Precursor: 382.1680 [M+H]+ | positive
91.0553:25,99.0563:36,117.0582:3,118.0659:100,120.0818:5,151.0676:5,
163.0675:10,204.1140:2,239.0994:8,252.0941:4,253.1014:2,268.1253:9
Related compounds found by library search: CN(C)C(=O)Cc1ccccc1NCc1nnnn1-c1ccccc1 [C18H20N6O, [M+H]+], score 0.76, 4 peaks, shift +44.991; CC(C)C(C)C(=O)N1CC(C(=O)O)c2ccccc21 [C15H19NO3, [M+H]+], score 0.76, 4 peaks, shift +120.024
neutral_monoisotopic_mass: 381.1601
Identify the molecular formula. C20H20FN5O2
Report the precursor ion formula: C20H21FN5O2+
Which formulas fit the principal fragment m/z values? 268.1253 C16H15FN3+, 163.0675 C9H8FN2+, 99.0563 C4H7N2O+
Connectivity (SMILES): Cc1cc(-c2noc(CNc3ccccc3CN3CCNC3=O)n2)ccc1F
Instrument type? Bruker timsTOF Pro 2
Collision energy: 40 eV
CCS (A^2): 194.7
